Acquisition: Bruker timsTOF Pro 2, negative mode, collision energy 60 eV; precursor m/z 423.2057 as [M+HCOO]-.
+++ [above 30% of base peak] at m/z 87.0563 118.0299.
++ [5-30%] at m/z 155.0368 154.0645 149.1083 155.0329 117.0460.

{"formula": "C22H26N4O2", "smiles": "CCNC(=O)NCc1ccc(NC(=O)Cc2cn(CC)c3ccccc23)cc1", "name": "2-(1-ethyl-1H-indol-3-yl)-N-(4-{[(ethylcarbamoyl)amino]methyl}phenyl)acetamide"}
